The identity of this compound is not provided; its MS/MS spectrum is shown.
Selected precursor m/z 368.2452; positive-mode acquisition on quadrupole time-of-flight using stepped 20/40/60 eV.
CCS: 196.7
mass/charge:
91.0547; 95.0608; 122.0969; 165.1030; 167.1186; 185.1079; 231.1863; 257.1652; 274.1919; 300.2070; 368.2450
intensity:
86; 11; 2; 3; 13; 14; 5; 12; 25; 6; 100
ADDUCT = [M+H]+
FORMULA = C21H29N5O
SMILES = CC(NC(=O)N1CCC2(CCN(Cc3ccccc3)CC2)C1)c1cn[nH]c1
